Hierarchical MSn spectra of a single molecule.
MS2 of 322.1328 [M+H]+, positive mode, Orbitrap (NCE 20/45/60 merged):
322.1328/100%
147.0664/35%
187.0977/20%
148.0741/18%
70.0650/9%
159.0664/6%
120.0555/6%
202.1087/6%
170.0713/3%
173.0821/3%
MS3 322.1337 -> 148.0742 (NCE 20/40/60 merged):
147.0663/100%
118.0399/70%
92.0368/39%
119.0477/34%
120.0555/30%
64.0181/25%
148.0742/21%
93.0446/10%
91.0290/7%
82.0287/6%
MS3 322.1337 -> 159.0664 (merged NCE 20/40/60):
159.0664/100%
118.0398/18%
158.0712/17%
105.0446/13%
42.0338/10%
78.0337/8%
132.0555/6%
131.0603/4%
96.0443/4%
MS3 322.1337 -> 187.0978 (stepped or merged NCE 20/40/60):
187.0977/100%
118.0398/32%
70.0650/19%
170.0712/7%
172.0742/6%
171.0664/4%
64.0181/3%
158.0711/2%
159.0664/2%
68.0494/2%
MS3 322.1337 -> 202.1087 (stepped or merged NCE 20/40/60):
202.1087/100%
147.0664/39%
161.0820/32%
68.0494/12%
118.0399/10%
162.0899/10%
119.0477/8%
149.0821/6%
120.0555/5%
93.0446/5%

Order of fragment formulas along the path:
C14H20N5O2S+ -(C7H12NO2S)-> C7H8N4+
C14H20N5O2S+ -(C6H13NO2S)-> C8H7N4+
C14H20N5O2S+ -(C4H9NO2S)-> C10H11N4+
C14H20N5O2S+ -(C4H8O2S)-> C10H12N5+
1. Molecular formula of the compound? C14H19N5O2S
2. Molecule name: N-methyl-N-(1-{7H-pyrrolo[2,3-d]pyrimidin-4-yl}pyrrolidin-3-yl)cyclopropanesulfonamide
3. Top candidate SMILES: CN(C1CCN(c2ncnc3[nH]ccc23)C1)S(=O)(=O)C1CC1
